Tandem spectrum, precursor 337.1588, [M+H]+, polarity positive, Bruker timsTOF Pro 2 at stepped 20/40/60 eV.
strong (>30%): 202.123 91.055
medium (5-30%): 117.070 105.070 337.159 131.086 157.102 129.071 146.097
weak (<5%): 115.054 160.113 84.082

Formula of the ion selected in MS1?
C17H25N2O3S+
Which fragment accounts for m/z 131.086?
C10H11+
For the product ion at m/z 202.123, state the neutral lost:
C4H9NO2S
Which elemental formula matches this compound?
C17H24N2O3S
Unsaturation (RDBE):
7
Functional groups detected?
urea; benzene ring
Elucidated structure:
O=C(NC1CCS(=O)(=O)C1)N1CCCC(c2ccccc2)CC1
